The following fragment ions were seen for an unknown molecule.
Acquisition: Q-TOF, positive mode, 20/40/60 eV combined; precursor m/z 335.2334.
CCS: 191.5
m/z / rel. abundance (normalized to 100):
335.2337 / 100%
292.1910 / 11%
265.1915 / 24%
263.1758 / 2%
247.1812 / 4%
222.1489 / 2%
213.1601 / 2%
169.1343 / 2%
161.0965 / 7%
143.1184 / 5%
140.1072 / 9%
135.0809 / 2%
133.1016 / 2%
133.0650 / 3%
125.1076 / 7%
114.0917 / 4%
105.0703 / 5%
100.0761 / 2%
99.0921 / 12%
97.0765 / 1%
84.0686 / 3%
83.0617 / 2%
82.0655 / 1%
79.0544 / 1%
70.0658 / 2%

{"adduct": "[M+H]+", "neutral_mass": "334.2256", "precursor_ion": "C19H31N2O3+", "fragments": "292.1910 C17H26NO3+, 265.1915 C15H25N2O2+, 161.0965 C11H13O+, 140.1072 C8H14NO+, 99.0921 C5H11N2+", "formula": "C19H30N2O3", "rdbe": "6", "groups": "amide, alcohol, tertiary amine, benzene ring, piperazine", "smiles": "CCc1ccc(OCC(O)CN2CCN(C(=O)C(C)C)CC2)cc1"}
